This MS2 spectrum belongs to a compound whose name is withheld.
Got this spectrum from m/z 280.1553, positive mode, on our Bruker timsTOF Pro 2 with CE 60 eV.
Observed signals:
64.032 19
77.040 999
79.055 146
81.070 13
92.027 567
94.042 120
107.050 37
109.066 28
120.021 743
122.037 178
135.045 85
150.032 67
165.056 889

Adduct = [M+H]+
Formula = C15H21NO4
Smiles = COc1cc(CN2CC(C)OC(C)C2)cc2c1OCO2
